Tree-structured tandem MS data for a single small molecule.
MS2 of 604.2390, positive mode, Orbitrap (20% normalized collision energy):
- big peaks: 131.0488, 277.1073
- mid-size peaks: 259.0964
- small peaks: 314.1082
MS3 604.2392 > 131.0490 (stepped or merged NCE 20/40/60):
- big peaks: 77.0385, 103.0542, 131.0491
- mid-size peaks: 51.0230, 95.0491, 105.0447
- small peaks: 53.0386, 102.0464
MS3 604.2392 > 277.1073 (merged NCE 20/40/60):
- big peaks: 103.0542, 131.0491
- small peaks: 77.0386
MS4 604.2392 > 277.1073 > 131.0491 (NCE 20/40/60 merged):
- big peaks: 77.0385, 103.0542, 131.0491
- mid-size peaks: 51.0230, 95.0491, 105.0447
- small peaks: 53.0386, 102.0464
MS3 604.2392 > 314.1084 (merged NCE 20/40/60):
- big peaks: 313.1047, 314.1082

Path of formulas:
C30H38NO12+ -(C21H31NO11)-> C9H7O+
C30H38NO12+ -(C15H21NO7)-> C15H17O5+ -(C6H10O4)-> C9H7O+
Question: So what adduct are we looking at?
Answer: [M+NH4]+
Question: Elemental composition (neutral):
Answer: C30H34O12
Question: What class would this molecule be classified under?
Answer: Phenylpropanoids and polyketides > Cinnamic acids and derivatives > Cinnamic acid esters
Question: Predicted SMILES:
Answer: CC1OC(OCC2OC(OC(=O)C=Cc3ccccc3)C(O)C(O)C2O)C(O)C(OC(=O)C=Cc2ccccc2)C1O
